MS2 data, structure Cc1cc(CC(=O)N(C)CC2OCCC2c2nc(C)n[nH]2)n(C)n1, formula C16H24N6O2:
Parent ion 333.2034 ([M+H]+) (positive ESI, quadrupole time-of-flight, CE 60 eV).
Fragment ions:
109.076 (I=999) [C6H9N2+] / 110.074 (I=196) / 122.071 (I=234) [C6H8N3+] / 124.087 (I=622) [C6H10N3+] / 136.087 (I=382) [C7H10N3+]
137.071 (I=491) [C7H9N2O+] / 138.103 (I=223) [C7H12N3+] / 166.098 (I=491) [C8H12N3O+]
